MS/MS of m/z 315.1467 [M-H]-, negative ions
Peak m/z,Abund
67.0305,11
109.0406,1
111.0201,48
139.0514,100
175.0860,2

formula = C16H20N4O3
fragments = 139.0514 C6H7N2O2-; 111.0201 C4H3N2O2-; 67.0305 C3H3N2-
smiles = CCOC(=O)c1cnn(C2CCCN(C(=O)c3ccc[nH]3)C2)c1
instrument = Bruker timsTOF Pro 2
collision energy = 40 eV
ccs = 175.0
